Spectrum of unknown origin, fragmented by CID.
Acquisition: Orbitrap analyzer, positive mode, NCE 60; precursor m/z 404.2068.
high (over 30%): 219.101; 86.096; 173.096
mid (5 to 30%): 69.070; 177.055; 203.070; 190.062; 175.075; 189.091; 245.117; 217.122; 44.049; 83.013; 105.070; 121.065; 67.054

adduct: [M+H]+
formula: C22H29NO6
smiles: CCCc1cc(=O)oc2c(C)c(OC(C)C(=O)NC(C(=O)O)C(C)CC)ccc12
name: EiM07-16925
